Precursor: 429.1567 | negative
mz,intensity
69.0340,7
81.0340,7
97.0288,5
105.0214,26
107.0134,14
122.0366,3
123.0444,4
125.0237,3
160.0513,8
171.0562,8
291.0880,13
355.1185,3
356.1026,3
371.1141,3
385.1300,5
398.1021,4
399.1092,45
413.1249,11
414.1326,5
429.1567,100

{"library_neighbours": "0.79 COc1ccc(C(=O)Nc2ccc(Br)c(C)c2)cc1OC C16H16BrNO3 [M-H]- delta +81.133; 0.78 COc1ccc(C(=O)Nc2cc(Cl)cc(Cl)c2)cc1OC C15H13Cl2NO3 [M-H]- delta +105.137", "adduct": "[M-H]-", "formula": "C24H22N4O4", "smiles": "COc1ccc(C(=O)Nc2ccc(-n3c(C)nc4ncccc4c3=O)cc2C)cc1OC", "instrument": "Orbitrap ID-X, MSn scans merged into one pseudo-MS2", "collision_energy": "merged NCE 20/40/45/60"}
